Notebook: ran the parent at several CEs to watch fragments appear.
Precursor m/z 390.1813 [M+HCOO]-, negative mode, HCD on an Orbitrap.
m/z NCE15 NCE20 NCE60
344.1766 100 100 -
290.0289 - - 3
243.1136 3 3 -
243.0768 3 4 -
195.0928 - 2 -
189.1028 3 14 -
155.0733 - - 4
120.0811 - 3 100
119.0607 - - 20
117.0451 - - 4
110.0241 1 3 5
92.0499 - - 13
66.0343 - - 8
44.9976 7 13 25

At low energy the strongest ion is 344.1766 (C22H22N3O-), but at high energy 120.0811 (C8H10N-) outgrows it.
- Exercise: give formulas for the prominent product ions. 344.1766 C22H22N3O-, 189.1028 C11H13N2O-, 120.0811 C8H10N-, 119.0607 C7H7N2-, 92.0499 C6H6N-
- Predicted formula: C22H23N3O
- Connectivity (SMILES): Cc1ccc(NC(=O)N2CCn3cccc3C2c2ccccc2)cc1C
